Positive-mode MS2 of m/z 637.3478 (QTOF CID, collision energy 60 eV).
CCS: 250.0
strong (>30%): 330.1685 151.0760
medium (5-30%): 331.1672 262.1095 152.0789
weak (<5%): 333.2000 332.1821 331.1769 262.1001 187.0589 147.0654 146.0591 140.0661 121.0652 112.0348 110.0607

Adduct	[2M+Na]+
Formula	C17H25NO4
Fragments	330.1685 C17H25NNaO4+; 262.1095 C14H16NO4+; 151.0760 C9H11O2+
Groups	amide, methoxy, benzene ring
Smiles	COCC(=O)NC(C)c1ccc(OC2CCCC2)c(OC)c1
